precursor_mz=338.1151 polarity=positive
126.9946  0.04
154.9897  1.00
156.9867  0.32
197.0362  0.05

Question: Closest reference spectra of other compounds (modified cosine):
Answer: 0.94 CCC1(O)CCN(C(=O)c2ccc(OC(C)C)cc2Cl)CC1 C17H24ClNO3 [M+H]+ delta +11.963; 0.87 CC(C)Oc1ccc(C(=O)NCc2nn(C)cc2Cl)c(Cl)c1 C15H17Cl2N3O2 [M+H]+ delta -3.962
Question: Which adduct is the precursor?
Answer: [M+H-NH3]+
Question: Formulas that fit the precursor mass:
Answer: C15H25ClF2N2OS (-0.1 ppm), C17H23ClN2O4 (-0.7 ppm), C10H23ClN8O2S (-2.7 ppm), C18H18N4O4 (+4.4 ppm), C9H17F3N10S (+9.4 ppm); 78 CHNOPSFCl formulas within 10 ppm
Question: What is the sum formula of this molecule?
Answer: C17H23ClN2O4
Question: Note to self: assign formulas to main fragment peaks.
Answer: 197.0362 C10H10ClO2+, 154.9897 C7H4ClO2+, 126.9946 C6H4ClO+
Question: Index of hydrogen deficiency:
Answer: 7
Question: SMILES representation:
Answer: COCC1(C(N)=O)CCCN1C(=O)c1ccc(OC(C)C)cc1Cl
Question: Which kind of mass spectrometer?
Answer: Bruker timsTOF Pro 2
Question: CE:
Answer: 40 eV
Question: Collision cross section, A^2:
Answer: 184.4
